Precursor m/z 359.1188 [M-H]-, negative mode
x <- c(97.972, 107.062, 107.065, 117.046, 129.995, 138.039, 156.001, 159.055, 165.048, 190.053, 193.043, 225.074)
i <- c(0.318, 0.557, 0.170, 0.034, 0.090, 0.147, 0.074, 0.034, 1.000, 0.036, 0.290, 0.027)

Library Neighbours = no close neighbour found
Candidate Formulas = C15H14F2N8O (+0.6 ppm), C17H20N4O3S (+1.3 ppm), C14H26F2O4S2 (+5.6 ppm), C13H24Cl2F2N4O (-9.6 ppm); 97 CHNOPSFCl formulas within 10 ppm
Formula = C17H20N4O3S
Precursor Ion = C17H19N4O3S-
Smiles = COC(=O)c1sc(NC(=O)c2cc(C3CC3)[nH]n2)nc1C1CCCC1
Instrument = Bruker timsTOF Pro 2
Collision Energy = 60 eV
Ccs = 196.7
